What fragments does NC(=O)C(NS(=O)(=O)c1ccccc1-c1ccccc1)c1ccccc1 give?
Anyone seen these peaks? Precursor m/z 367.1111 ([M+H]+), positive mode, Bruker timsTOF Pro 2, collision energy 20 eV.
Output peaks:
106.0658;0.69 134.0606;1.00 151.0870;0.03 153.0705;0.03 217.0322;0.35 242.1094;0.03 305.0644;0.04 322.0903;0.93
